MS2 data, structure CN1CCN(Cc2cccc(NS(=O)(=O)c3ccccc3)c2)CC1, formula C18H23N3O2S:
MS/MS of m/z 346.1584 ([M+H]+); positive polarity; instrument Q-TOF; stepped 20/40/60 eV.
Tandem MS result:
346.1588	100
246.0595	18
190.0498	5
182.0987	4
182.0951	10
181.0885	4
180.0828	5
167.0771	4
167.0734	5
165.0686	16
155.0851	10
133.0779	6
133.0744	3
107.0760	4
99.0926	6
78.0516	4
78.0467	13
70.0651	4
CCS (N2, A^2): 178.0
